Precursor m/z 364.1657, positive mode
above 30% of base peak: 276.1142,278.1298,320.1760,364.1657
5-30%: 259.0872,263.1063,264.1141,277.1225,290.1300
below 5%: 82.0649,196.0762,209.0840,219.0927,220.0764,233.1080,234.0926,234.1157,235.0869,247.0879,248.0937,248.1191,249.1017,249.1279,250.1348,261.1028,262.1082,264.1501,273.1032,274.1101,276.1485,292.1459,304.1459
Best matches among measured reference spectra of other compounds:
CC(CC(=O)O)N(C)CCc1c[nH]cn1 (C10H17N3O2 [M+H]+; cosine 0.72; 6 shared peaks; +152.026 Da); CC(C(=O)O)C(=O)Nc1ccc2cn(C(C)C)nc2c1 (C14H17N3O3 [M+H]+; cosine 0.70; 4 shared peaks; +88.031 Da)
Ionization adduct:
[M+H]+
Candidate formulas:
C21H21N3O3 (+0.4 ppm), C14H21N9OS (-1.5 ppm), C16H21F4N3O2 (+3.9 ppm); 33 CHNOPSFCl formulas within 5 ppm
Best-fit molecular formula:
C21H21N3O3
Classification:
Quinoline carboxylic acids
Substructure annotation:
carboxylic acid, benzene ring, pyridine
Any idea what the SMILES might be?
O=C(O)c1cn(C2CC2)c2c(C)c(-c3cnc(NC)c(C)c3)ccc2c1=O
Common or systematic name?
Ozenoxacin
Instrument:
Orbitrap ID-X
Energy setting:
merged NCE 20/60
